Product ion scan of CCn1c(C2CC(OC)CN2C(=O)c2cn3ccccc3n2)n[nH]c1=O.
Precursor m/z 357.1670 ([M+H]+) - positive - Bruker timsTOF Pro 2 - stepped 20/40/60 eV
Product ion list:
big peaks (above 30% of base peak): 145.0405 [C8H5N2O+],357.1678 [C17H21N6O3+]. mid-size peaks (5-30%): 90.0345 [C6H4N+],117.0453 [C7H5N2+],136.0513 [C6H6N3O+],164.0826 [C8H10N3O+],218.0931 [C11H12N3O2+],325.1414 [C16H17N6O2+].
